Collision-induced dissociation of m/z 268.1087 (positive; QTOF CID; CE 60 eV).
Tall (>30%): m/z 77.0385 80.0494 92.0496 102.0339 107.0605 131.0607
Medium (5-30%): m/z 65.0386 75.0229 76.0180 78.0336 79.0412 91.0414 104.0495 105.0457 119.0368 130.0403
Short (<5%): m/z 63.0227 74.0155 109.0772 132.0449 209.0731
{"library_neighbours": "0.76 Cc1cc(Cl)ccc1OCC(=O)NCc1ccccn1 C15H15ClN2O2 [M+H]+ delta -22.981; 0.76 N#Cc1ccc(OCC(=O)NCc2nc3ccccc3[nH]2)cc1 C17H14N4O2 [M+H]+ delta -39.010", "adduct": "[M+H]+", "formula": "C15H13N3O2", "groups": "amide; nitrile; benzene ring; pyridine", "smiles": "N#Cc1ccccc1OCC(=O)NCc1ccccn1"}
